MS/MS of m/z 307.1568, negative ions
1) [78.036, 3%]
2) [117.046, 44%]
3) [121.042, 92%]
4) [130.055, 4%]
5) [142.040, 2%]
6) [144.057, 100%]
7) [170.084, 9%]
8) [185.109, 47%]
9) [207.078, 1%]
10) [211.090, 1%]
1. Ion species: [M-H]-
2. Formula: C18H20N4O
3. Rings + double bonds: 11
4. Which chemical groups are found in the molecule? amide, benzene ring, pyridine, imidazole
5. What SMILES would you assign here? CCC(C)C(NC(=O)c1ccncc1)c1nc2ccccc2[nH]1
6. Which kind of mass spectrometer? Bruker timsTOF Pro 2
7. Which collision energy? 40 eV
8. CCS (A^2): 179.1
